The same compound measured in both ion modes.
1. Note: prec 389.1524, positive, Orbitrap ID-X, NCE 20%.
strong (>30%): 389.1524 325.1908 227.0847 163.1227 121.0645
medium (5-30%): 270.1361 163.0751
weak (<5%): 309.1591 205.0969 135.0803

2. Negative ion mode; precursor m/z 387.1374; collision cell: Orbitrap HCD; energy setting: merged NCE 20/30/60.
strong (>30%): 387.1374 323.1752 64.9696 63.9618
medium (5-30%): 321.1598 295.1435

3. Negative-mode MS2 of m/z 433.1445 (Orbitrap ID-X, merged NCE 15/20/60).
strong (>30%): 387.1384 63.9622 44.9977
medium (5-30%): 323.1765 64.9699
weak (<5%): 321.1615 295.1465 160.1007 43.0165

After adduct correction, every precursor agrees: 388.1451 from 389.1524 as [M+H]+; 388.1447 from 387.1374 as [M-H]-; 388.1463 from 433.1445 as [M+HCOO]-.
{"formula": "C20H24N2O4S", "fragments": "from the [M-H]- precursor, 323.1752 C20H23N2O2-, 321.1598 C20H21N2O2-, 295.1435 C18H19N2O2-, 64.9696 HO2S-, 63.9618 O2S-", "smiles": "COc1ccc(CCC(=O)Nc2ccc(N3CCCCS3(=O)=O)cc2)cc1"}
